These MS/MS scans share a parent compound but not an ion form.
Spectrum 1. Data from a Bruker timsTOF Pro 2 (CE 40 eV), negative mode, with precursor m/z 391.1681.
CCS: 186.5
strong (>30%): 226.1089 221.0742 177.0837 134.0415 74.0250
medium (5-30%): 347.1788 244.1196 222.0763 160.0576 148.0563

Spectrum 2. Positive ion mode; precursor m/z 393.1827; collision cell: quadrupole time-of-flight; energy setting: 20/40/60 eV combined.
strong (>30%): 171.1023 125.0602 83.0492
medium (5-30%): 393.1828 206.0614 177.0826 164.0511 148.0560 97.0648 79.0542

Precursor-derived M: 392.1754 from 391.1681 as [M-H]-, 392.1754 from 393.1827 as [M+H]+.
Deduce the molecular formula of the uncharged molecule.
C20H25FN2O5
Annotate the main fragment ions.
from the [M-H]- precursor, 226.1089 C11H16NO4-; 221.0742 C11H10FN2O2-; 177.0837 C10H10FN2-; 134.0415 C8H5FN-; 74.0250 C2H4NO2-
Elucidated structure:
CCOC1COCCC1CC(=O)NC(Cc1c[nH]c2cc(F)ccc12)C(=O)O
